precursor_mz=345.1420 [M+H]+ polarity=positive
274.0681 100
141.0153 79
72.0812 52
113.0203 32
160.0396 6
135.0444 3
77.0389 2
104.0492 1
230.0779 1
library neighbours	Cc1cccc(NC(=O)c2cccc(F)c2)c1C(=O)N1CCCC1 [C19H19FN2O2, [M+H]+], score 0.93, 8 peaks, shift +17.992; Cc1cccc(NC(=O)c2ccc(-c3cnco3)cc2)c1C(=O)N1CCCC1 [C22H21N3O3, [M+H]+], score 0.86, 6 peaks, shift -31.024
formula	C19H18F2N2O2
rdbe	11
smiles	Cc1cccc(NC(=O)c2cc(F)cc(F)c2)c1C(=O)N1CCCC1
instrument	Bruker timsTOF Pro 2
collision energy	stepped 20/40/60 eV
ccs	179.8
